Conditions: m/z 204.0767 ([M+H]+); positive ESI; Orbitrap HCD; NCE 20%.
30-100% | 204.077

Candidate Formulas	C10H9N3O2 (-0.3 ppm), C7H13ClF3N (+2.8 ppm), C5H12F3N3S (-4.8 ppm); 4 CHNOPSFCl formulas within 5 ppm
Formula	C10H9N3O2
Rdbe	8
